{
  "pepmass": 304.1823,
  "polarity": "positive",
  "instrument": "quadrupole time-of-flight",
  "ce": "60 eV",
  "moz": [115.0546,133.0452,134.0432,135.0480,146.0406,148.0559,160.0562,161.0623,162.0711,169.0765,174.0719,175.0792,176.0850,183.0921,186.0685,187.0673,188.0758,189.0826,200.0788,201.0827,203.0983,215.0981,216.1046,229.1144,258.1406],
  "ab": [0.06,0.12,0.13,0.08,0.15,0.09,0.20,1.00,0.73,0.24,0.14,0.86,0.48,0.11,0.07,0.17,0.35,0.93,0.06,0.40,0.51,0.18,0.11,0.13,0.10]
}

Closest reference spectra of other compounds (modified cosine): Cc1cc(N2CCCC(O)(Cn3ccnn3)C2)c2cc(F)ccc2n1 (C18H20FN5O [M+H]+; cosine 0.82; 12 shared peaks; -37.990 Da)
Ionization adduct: [M+H]+
Neutral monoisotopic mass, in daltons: 303.1747
Possible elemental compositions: C17H22FN3O (+1.1 ppm), C7H23F2N9S (-4.9 ppm), C12H22F5N3 (+5.4 ppm), C17H25N3S (-6.3 ppm); 15 CHNOPSFCl formulas within 10 ppm
What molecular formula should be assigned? C17H22FN3O
What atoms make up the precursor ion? C17H23FN3O+
Candidate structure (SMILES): c1cc(F)cc2c(N3CCN(CC(C)O)CC3)cc(C)nc12
